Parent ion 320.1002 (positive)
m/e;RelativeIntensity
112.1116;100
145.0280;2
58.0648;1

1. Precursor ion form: [M+H]+
2. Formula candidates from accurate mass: C14H9N9O (-0.3 ppm), C10H14FN5O6 (+0.4 ppm), C14H17N5S2 (+1.2 ppm), C11H24ClFNO2PS (-2.7 ppm); 31 CHNOPSFCl formulas within 5 ppm
3. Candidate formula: C14H17N5S2
4. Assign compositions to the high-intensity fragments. 112.1116 C7H14N+
5. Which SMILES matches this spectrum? c1csc(-c2nn3c(CN4CCCCCC4)nnc3s2)c1
6. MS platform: Orbitrap ID-X
7. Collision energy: 30% (normalized)
